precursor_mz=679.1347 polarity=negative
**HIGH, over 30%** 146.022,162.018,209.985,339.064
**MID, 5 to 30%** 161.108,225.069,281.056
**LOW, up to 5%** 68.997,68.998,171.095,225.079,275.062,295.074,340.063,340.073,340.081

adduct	[2M-H]-
neutral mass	340.0705
formula	C12H15F3N2O4S
fragments	146.022 C6H3F3N-
smiles	FC(F)(F)c1ccncc1S(=O)(=O)N(CC(=O)O)C(C)CC
instrument	Bruker timsTOF Pro 2
collision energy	40 eV
ccs	229.8
